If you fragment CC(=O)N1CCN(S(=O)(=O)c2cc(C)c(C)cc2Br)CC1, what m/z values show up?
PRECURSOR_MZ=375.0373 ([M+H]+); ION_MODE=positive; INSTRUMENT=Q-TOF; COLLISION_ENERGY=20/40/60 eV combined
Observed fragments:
S (above 30% of base peak): 85.0759,333.0271
M (5-30%): 68.0495,78.0460,86.0833,103.0542,104.0621,182.9808,375.0372
CCS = 175.6
